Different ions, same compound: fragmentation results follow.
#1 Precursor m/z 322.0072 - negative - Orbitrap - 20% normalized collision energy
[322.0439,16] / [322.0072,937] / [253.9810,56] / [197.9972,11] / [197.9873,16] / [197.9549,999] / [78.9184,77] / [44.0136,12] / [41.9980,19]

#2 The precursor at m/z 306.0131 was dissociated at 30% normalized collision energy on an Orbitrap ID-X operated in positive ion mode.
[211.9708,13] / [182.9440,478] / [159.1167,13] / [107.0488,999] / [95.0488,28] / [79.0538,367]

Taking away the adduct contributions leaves 323.0145 from 322.0072 as [M-H]-, 323.0164 from 306.0131 as [M+H-H2O]+.
Identify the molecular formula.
C14H14BrNO3
Assign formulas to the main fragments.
from the [M-H]- precursor, 253.9810 C10H9BrNO2-; 197.9549 C7H5BrNO-; 78.9184 Br-
Q: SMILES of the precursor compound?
O=C(NCCC(O)c1ccoc1)c1cccc(Br)c1
